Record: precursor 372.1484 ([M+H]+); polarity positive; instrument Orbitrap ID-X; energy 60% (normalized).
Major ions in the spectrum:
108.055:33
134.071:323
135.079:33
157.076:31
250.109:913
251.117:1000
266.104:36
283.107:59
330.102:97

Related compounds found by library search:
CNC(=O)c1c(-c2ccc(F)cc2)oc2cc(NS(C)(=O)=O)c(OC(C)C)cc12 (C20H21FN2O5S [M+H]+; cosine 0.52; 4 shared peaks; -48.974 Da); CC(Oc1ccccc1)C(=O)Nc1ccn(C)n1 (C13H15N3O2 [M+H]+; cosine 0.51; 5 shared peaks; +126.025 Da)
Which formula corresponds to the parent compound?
C18H21N5O2S
Interpreted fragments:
330.102 C15H16N5O2S+; 250.109 C14H12N5+
Structure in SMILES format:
O=S(C)(=O)c1ccc(Nc2nccc(-c3cnc(C)n3C(C)C)n2)cc1
